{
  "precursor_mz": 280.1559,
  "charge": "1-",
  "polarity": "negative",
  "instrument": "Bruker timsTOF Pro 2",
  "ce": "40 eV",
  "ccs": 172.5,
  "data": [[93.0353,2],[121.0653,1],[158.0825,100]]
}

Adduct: [M-H]-
Write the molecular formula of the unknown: C15H23NO4
Product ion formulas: 158.0825 C7H12NO3-
Can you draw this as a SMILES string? O=C(O)CN(C(=O)CC1=CCCCC1)C1CCOCC1
